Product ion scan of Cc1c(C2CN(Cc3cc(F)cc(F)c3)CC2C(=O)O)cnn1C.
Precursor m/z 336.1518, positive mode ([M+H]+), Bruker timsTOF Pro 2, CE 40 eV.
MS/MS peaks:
109.077(0.097); 127.036(1.000); 135.093(0.081); 156.063(0.165); 163.088(0.059); 181.098(0.203); 264.131(0.047)
CCS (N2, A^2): 179.0
